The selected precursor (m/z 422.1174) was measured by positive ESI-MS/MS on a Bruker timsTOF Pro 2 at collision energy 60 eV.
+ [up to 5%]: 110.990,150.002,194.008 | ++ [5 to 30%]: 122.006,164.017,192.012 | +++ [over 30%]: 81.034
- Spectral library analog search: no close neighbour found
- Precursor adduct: [M+H]+
- Molecular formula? C22H19N3O4S
- Peak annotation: 192.012 C9H6NO2S+, 164.017 C8H6NOS+, 150.002 C7H4NOS+, 122.006 C6H4NS+, 81.034 C5H5O+
- Putative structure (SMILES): C(=O)(CN(Cc1ccco1)C(=O)c1nc(-c2cccs2)oc1C)Nc1ccccc1
- Give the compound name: 2-{N-[(furan-2-yl)methyl]-1-[5-methyl-2-(thiophen-2-yl)-1,3-oxazol-4-yl]formamido}-N-phenylacetamide
